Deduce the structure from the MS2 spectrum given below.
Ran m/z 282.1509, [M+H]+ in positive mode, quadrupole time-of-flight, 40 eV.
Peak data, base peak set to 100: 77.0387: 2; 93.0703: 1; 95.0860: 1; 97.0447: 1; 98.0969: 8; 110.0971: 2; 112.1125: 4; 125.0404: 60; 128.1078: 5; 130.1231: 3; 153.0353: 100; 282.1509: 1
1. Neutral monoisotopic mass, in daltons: 281.1427
2. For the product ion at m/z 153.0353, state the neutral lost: C7H15NO
3. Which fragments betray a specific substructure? 77.0387 = phenyl
4. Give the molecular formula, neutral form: C15H20FNO3
5. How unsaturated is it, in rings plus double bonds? 6
6. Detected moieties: carboxylic acid, alcohol, tertiary amine, benzene ring, aryl fluoride
7. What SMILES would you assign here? O=C(O)c1ccc(CN2CCCCCC2CO)c(F)c1
8. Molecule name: 3-fluoro-4-{[2-(hydroxymethyl)azepan-1-yl]methyl}benzoic acid
